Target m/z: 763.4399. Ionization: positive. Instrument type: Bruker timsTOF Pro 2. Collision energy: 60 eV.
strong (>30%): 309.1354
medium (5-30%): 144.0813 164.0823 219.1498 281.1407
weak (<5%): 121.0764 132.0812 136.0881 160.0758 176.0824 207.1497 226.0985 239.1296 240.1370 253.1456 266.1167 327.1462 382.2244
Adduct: [2M+H]+
Formula: C21H27N5O2
Fragments: 309.1354 C17H17N4O2+; 219.1498 C13H19N2O+; 164.0823 C8H10N3O+
Groups: amide, aniline nitrogen, benzene ring, pyrazole
Smiles: Cc1ccc(NCc2cc(-c3cnn(C)c3C)no2)cc1C(=O)N(C)C(C)C
